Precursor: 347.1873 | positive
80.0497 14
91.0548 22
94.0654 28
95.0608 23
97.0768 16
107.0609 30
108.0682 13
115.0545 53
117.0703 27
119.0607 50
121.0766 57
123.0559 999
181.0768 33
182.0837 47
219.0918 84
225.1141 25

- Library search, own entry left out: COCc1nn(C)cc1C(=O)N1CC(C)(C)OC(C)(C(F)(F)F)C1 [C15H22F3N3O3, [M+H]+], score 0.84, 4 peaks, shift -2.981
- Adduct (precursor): [M+H]+
- Possible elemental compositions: C21H22N4O (+1.9 ppm), C14H27N4O4P (+8.8 ppm), C13H29ClF2N4S (+8.9 ppm); 45 CHNOPSFCl formulas within 10 ppm
- MolecularFormula: C21H22N4O
- Structure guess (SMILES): Cc1[nH]nc(C(=O)Nc2ccccc2N2CCc3ccccc3C2)c1C
- Instrument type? Bruker timsTOF Pro 2
- Energy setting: 60 eV
- Collision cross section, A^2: 182.7
